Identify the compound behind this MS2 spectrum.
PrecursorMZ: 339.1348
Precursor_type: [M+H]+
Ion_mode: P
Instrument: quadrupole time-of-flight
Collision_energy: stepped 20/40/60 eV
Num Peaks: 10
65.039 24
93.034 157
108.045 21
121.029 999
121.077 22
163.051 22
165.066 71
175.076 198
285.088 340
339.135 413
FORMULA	C19H18N2O4
SMILES	Cn1c(=O)oc2cc(NC(=O)c3ccc(OCC4CC4)cc3)ccc21
NAME	4-(cyclopropylmethoxy)-N-(3-methyl-2-oxo-2,3-dihydro-1,3-benzoxazol-6-yl)benzamide
